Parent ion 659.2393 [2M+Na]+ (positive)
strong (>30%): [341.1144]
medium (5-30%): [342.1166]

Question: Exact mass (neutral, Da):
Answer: 318.1247
Question: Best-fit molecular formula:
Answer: C16H19ClN4O
Question: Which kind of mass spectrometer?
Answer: Bruker timsTOF Pro 2
Question: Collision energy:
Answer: 20 eV
Question: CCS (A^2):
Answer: 251.9
